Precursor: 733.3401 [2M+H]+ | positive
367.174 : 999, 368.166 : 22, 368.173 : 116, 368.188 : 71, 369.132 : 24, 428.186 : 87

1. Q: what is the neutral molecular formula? C18H21F3N4O
2. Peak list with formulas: 367.174 C18H22F3N4O+
3. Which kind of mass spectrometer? Bruker timsTOF Pro 2
4. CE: 20 eV
